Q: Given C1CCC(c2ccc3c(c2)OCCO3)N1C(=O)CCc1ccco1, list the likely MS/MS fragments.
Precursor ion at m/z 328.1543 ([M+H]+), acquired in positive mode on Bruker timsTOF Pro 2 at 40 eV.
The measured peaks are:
idx,m/z,intensidade,atribuição
1,70.065,10,C4H8N+
2,81.033,14,C5H5O+
3,117.070,11,C9H9+
4,133.065,5,C9H9O+
5,145.065,8,C10H9O+
6,149.060,8,C9H9O2+
7,174.068,17,C11H10O2+
8,189.091,100,C12H13O2+
